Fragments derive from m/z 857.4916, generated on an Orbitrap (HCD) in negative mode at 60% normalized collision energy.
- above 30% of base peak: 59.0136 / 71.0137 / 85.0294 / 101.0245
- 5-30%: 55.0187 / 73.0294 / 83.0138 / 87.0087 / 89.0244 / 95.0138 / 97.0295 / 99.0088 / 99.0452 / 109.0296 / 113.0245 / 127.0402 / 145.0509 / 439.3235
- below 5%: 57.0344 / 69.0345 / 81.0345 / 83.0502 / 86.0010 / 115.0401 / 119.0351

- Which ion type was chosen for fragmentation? [M+HCOO]-
- What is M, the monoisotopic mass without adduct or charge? 812.4922
- Anyone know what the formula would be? C43H72O14
- Identify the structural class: Lipids and lipid-like molecules / Prenol lipids
- What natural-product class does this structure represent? Terpenoids; Triterpenoids
- Report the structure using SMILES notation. COC1C=C2C3CC(C)(C)CCC3(CO)C(O)CC2(C)C2(C)CCC3C(C)(CO)C(OC4OC(C)C(O)C(OC5OC(CO)C(O)C(O)C5O)C4O)CCC3(C)C12
- Has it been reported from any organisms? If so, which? Bupleurum falcatum, Bupleurum scorzonerifolium, Bupleurum marginatum, among others
